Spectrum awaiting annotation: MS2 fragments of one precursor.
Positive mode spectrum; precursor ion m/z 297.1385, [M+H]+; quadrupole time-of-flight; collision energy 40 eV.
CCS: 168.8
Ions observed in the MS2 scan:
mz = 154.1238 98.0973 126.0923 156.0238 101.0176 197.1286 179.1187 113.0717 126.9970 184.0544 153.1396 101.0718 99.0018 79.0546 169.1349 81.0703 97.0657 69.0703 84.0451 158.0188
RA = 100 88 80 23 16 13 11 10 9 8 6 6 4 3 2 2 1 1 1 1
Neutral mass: 296.1307. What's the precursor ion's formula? C13H21N4O2S+. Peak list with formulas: 156.0238 C5H6N3OS+, 154.1238 C9H16NO+, 126.0923 C7H12NO+, 101.0176 C3H5N2S+, 98.0973 C6H12N+. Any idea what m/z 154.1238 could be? C9H16NO+. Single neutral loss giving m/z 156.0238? C8H15NO. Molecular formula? C13H20N4O2S. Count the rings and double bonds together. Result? 6. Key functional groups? amide; lactam. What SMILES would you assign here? C1CCC(=O)N(CCCNC(=O)c2nnc(C)s2)CC1.
